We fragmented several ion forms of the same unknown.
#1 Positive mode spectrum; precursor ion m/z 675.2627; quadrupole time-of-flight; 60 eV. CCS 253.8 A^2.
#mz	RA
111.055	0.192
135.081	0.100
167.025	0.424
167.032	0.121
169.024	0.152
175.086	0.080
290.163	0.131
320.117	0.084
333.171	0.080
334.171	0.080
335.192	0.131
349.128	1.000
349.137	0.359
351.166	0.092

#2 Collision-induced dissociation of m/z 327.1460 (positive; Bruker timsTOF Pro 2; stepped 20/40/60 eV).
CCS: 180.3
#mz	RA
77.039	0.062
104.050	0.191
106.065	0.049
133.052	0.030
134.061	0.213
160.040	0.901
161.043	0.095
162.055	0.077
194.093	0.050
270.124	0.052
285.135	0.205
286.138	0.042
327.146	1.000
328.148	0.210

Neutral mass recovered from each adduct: 326.1367 from 675.2627 as [2M+Na]+; 326.1387 from 327.1460 as [M+H]+.
formula	C17H18N4O3
fragments	from the [2M+Na]+ precursor, 349.128 C17H18N4NaO3+; 175.086 C10H11N2O+; 167.025 C10H3N2O+; 111.055 C5H7N2O+
smiles	c1(C)nc(C2CCCN(C(=O)c3cc4nc(C)ccc4o3)C2)no1
name	3-(5-methyl-1,2,4-oxadiazol-3-yl)-1-{5-methylfuro[3,2-b]pyridine-2-carbonyl}piperidine
